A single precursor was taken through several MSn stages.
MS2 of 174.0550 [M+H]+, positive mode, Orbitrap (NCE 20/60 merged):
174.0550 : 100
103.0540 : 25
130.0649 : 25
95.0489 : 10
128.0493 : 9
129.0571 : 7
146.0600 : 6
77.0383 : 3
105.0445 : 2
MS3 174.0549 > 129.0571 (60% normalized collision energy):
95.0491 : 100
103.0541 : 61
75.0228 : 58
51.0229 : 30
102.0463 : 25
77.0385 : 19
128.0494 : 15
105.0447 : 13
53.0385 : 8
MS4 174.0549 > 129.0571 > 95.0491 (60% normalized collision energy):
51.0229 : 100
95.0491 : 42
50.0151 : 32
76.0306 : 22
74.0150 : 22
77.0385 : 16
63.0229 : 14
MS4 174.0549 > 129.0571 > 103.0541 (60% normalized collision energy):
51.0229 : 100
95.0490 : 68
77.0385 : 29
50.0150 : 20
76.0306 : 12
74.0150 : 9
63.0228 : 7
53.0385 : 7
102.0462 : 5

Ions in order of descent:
C10H8NO2+ -(CHO2)-> C9H7N+ -(CN)-> C8H7+
FORMULA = C10H7NO2
SMILES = O=C(O)c1cccc2cnccc12
NAME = Isoquinoline-5-carboxylic acid
